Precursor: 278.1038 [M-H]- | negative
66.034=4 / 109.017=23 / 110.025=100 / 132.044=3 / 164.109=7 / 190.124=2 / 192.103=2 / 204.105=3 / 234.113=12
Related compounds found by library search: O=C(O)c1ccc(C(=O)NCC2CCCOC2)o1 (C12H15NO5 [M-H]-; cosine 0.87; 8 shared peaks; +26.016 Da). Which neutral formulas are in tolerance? C14H17NO5 (+1.4 ppm), C15H21NS2 (-1.7 ppm), C12H22FNOS2 (-5.8 ppm), C14H18ClN3O (-9.9 ppm); 17 CHNOPSFCl formulas within 10 ppm. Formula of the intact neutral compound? C14H17NO5. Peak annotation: 234.113 C13H16NO3-, 110.025 C5H4NO2-, 109.017 C5H3NO2-. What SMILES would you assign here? C1CCC(NC(=O)c2ccc(C(=O)O)o2)C2CCOC12. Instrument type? Bruker timsTOF Pro 2. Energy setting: 40 eV. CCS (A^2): 174.5.
